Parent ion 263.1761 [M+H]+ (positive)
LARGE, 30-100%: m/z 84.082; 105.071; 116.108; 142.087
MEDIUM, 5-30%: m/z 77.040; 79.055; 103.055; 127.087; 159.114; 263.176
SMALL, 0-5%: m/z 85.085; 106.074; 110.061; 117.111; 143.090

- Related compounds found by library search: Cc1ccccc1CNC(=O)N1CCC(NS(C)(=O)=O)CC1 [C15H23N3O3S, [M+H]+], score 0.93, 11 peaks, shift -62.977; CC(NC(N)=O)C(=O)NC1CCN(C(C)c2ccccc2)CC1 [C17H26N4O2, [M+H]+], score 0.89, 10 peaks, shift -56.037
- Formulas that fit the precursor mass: C12H23FN2O3 (-1.7 ppm), C15H22N2O2 (+2.7 ppm), C13H27O3P (-3.7 ppm), C10H23ClN6 (+5.9 ppm), C8H19FN8O (+8.5 ppm); 7 CHNOPSFCl formulas within 10 ppm
- Predicted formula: C15H22N2O2
- Can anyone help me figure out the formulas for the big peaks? 142.087 C7H12NO2+, 116.108 C6H14NO+, 105.071 C8H9+, 84.082 C5H10N+, 77.040 C6H5+
- Give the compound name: 4-methoxy-N-(1-phenylethyl)piperidine-1-carboxamide
- What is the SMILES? C1CC(OC)CCN1C(=O)NC(C)c1ccccc1
- MS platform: Bruker timsTOF Pro 2
- CE: stepped 20/40/60 eV
- CCS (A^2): 163.2
